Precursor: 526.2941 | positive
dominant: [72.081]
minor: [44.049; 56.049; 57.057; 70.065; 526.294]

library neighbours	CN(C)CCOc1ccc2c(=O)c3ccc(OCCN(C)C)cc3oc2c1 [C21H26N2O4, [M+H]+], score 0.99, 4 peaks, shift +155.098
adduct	[M+H]+
neutral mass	525.2852
formula	C30H35N7O2
groups	amide, methoxy, tertiary amine, aniline nitrogen, benzene ring, indole, pyrimidine
smiles	C=CC(=O)Nc1cc(Nc2nccc(-c3cn(C4CC4)c4ccccc34)n2)c(OC)cc1N(C)CCN(C)C
name	Almonertinib
instrument	Orbitrap ID-X
collision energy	merged NCE 20/30/60
